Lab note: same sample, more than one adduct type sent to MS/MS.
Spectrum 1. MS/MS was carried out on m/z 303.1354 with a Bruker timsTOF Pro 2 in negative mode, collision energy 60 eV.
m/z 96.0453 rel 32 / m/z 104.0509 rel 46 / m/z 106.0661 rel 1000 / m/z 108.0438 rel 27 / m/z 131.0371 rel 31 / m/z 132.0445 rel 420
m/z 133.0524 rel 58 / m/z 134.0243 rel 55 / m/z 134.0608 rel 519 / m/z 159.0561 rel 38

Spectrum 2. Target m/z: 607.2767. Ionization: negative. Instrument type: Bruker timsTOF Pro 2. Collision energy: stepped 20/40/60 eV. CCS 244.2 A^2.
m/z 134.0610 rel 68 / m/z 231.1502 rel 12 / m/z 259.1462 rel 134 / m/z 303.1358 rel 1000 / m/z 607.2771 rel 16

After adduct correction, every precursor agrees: 304.1427 from 303.1354 as [M-H]-; 304.1420 from 607.2767 as [2M-H]-.
Best-fit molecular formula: C16H20N2O4
Major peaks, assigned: from the [2M-H]- precursor, 303.1358 C16H19N2O4-; 259.1462 C15H19N2O2-; 134.0610 C8H8NO-
Structure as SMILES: OC(=O)CC1CCN(C(=O)c2cc(C3CC3)[nH]c(=O)c2)CC1
